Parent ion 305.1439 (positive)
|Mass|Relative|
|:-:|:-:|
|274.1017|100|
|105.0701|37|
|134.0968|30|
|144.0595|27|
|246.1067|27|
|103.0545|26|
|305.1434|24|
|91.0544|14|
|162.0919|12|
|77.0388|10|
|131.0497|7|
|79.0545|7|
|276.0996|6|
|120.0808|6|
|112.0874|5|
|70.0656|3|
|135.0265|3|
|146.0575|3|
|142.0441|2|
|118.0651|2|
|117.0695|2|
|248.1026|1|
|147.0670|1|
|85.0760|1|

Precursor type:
[M+H]+
Monoisotopic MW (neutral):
304.1358
Candidate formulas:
C11H23ClF2N2O3 (+0.3 ppm), C10H23F2N2O4P (+0.9 ppm), C16H26Cl2O (+1.8 ppm), C15H20N4OS (+2.8 ppm); 32 CHNOPSFCl formulas within 10 ppm
Top-ranked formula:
C15H20N4OS
Neutral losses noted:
CH5N (methylamine) to 274.1017
Telltale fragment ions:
91.0544 = benzyl/tropylium; 77.0388 = phenyl
Unsaturation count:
8
Substructure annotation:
amide; thioether; benzene ring
Any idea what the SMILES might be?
C(=O)(NC)C(Cc1ccccc1)Sc1nnc(CC)n1C
Instrument:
Bruker timsTOF Pro 2
Energy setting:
20/40/60 eV combined
CCS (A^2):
167.7
